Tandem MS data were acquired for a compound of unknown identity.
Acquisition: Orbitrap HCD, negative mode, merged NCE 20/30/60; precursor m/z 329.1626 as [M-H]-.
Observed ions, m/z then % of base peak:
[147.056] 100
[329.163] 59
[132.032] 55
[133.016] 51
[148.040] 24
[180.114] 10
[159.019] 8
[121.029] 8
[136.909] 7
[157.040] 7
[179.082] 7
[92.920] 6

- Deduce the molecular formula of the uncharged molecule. C17H22N4O3
- SMILES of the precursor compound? COc1cccc(C=NNC(=O)CCc2c(C)n[nH]c2C)c1OC
